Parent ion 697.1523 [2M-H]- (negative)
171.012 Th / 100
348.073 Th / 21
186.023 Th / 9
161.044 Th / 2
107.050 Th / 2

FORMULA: C14H17F2NO5S
GROUPS: carboxylic acid, methoxy, sulfonamide, benzene ring
NAME: 4,4-difluoro-1-(4-methoxybenzenesulfonamido)cyclohexane-1-carboxylic acid
SMILES: C1(F)(F)CCC(NS(=O)(=O)c2ccc(OC)cc2)(C(=O)O)CC1
INSTRUMENT: Bruker timsTOF Pro 2
COLLISION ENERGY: 60 eV
CCS: 235.6
